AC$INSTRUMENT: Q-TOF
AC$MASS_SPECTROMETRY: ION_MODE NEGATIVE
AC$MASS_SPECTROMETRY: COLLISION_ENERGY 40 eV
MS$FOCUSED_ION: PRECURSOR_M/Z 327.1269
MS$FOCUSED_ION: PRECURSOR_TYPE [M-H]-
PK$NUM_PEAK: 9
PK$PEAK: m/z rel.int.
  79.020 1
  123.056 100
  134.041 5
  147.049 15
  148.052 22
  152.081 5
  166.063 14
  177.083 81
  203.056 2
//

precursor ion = C17H16FN4O2-
formula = C17H17FN4O2
smiles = Cc1n[nH]c(=O)c(C(=O)NCCc2c[nH]c3ccc(F)cc23)c1C
